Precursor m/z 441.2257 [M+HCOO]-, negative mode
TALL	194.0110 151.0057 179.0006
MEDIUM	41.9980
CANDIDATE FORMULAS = C23H31F3O2 (-0.3 ppm), C21H28N6O2 (+0.3 ppm), C17H33FN2O7 (+0.8 ppm), C21H36N2OS2 (+1.5 ppm), C26H33FS (-3.0 ppm); 29 CHNOPSFCl formulas within 5 ppm
FORMULA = C21H28N6O2
FRAGMENTS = 41.9980 CNO-
INSTRUMENT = Orbitrap ID-X
COLLISION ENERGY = NCE 60%
